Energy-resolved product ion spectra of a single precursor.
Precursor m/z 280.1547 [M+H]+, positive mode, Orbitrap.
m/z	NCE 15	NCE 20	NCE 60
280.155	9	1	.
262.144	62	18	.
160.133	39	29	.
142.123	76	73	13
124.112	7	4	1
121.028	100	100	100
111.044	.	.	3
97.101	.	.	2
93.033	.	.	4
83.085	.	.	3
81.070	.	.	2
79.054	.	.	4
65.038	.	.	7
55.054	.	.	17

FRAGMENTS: 262.144 C15H20NO3+; 160.133 C8H18NO2+; 142.123 C8H16NO+; 121.028 C7H5O2+; 55.054 C4H7+
FORMULA: C15H21NO4
SMILES: O=C(O)CCCCCCCNC(=O)c1ccccc1O
NAME: Salcaprozic acid
